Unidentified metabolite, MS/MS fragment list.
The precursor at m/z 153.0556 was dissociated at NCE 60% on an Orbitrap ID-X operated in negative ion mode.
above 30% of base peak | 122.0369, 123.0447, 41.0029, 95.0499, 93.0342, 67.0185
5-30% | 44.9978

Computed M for [M-H]-: 153.0556 + 1.0073 = 154.0629
Only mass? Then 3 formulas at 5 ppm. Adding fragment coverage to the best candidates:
C6H12F2S +0.6 ppm, 0%
C8H10O3 -0.8 ppm, 100%
C3H11ClN4O +4.8 ppm, 45%
m/z 95.0499: C6H7O- (C8H10O3); unassigned (C3H11ClN4O).
best_formula=C8H10O3 ppm_error=-0.8 rdbe=4
Subformula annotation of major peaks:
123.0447 C7H7O2-, loss of formaldehyde (CH2O)
122.0369 C7H6O2-, loss of CH3O
95.0499 C6H7O-, loss of C2H2O2
93.0342 C6H5O-, loss of C2H4O2
Cleavage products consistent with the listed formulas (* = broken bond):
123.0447 *Cc1ccc(O)c(O)c1
122.0369 *Cc1ccc(O)c(O)c1
Answer: Hydroxytyrosol; C8H10O3; OCCc1ccc(O)c(O)c1
Natural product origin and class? Shikimates and Phenylpropanoids > Phenylethanoids (C6-C2) > Phenylethanoids
Top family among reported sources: Oleaceae
